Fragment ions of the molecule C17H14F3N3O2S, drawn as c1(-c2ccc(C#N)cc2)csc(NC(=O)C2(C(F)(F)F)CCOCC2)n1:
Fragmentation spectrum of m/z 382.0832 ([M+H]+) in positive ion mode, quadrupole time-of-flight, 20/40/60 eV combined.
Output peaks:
{382.0839 : 100 (C17H15F3N3O2S+), 228.0232 : 21, 202.0439 : 8 (C10H8N3S+), 181.0475 : 6 (C7H8F3O2+), 153.0528 : 15 (C6H8F3O+), 137.0212 : 8 (C5H4F3O+), 133.0463 : 16 (C6H7F2O+), 115.0358 : 17 (C6H5F2+), 105.0517 : 16 (C5H7F2+), 103.0361 : 12 (C5H5F2+), 85.0453 : 12, 77.0202 : 8 (C3H3F2+)}
